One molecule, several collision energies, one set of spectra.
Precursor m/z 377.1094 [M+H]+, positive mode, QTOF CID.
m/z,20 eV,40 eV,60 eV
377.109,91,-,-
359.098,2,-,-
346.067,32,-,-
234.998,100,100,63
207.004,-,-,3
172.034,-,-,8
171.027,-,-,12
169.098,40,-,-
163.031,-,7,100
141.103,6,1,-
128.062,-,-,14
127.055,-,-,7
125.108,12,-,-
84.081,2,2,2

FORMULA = C19H21ClN2O2S
SMILES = CNC(=O)C1CCCN(C(=O)c2cc(C)c(-c3cccc(Cl)c3)s2)C1
